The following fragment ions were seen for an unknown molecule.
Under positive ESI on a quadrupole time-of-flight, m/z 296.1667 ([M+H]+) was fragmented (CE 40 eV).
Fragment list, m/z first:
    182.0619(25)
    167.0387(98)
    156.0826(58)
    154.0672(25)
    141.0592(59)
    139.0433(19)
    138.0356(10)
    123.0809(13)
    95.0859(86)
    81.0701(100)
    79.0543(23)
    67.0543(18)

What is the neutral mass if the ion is [M+H]+? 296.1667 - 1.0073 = 295.1594 Da.
Searched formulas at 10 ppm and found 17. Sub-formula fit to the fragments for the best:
C13H23F2NO4 -0.3 ppm, 90%
C16H22FNO3 +3.6 ppm, 100%
C16H25NO2S -4.0 ppm, 96%
C12H21N7S +5.1 ppm, 96%
C9H19F2N7O2 +8.8 ppm, 95%
Preferred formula C16H22FNO3 -- +3.6 ppm, RDBE 6, strongest fragment support.
Explaining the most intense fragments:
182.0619 C9H9FNO2+, loss of C7H14O
167.0387 C8H6FNO2+, loss of C8H17O
156.0826 C8H11FNO+, loss of C8H12O2
154.0672 C8H9FNO+, loss of C8H14O2
141.0592 C7H8FNO+, loss of C9H15O2
95.0859 C7H11+, loss of C9H12FNO3
81.0701 C6H9+, loss of C10H14FNO3
The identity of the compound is COc1cc(F)ccc1N(C)C(=O)CCC1CCC(C)O1, formula C16H22FNO3.
